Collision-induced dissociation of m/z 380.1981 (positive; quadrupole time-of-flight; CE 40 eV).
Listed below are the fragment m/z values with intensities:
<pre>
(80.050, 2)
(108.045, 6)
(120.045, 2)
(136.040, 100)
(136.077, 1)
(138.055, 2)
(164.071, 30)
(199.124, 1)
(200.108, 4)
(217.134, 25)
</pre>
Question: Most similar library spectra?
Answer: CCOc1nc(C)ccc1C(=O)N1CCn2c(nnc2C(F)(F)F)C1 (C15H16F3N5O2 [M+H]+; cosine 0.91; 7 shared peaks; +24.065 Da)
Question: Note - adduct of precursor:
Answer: [M+H]+
Question: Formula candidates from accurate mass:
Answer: C14H29F4N3O2S (-2.2 ppm), C22H25N3O3 (+3.2 ppm), C11H25N9O6 (-5.2 ppm), C18H29F3NO2P (+5.3 ppm), C15H30N3O6P (+9.5 ppm); 56 CHNOPSFCl formulas within 10 ppm
Question: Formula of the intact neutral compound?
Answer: C22H25N3O3
Question: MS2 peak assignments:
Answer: 217.134 C13H17N2O+; 200.108 C13H14NO+; 164.071 C9H10NO2+; 136.040 C7H6NO2+; 108.045 C6H6NO+
Question: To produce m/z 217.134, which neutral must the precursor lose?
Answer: C9H9NO2
Question: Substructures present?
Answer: amide; lactam; benzene ring; pyridine; piperidine
Question: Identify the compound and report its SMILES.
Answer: CCOc1nc(C)ccc1C(=O)N1CCC(C2C(=O)Nc3ccccc32)CC1
